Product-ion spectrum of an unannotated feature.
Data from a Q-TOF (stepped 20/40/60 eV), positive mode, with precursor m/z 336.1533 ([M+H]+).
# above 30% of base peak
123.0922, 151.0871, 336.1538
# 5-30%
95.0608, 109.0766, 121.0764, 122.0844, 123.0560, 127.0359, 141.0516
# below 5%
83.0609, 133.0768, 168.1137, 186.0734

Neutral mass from [M+H]+: 336.1533 - 1.0073 = 335.1460 Da.
Elemental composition C17H19F2N3O2 (+4.4 ppm, RDBE 9), picked from 44 formulas within 10 ppm.
Explained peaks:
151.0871 C8H11N2O+, loss of C9H9F2NO
141.0516 C8H7F2+, loss of C9H13N3O2
127.0359 C7H5F2+, loss of C10H15N3O2
122.0844 C7H10N2+, loss of C10H10F2NO2
121.0764 C7H9N2+, loss of C10H11F2NO2
109.0766 C6H9N2+, loss of C11H11F2NO2
95.0608 C5H7N2+, loss of C12H13F2NO2
Assigned: 3-(2,4-difluorophenyl)-N-[3-(4-methyl-1H-imidazol-2-yl)oxolan-3-yl]propanamide / C17H19F2N3O2 / Cc1c[nH]c(C2(NC(=O)CCc3ccc(F)cc3F)CCOC2)n1
